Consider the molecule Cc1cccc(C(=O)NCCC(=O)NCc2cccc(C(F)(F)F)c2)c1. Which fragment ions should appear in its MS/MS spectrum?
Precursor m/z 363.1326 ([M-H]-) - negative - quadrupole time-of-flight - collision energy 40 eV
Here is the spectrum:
strong (>30%): 145.0269 [C7H4F3-] 134.0602 [C8H8NO-]
medium (5-30%): 173.0600 [C11H9O2-] 228.0677 216.0632 216.0667 149.0423 200.0339 [C9H5F3NO-]
weak (<5%): 154.0462 [C8H6F2N-] 155.0503
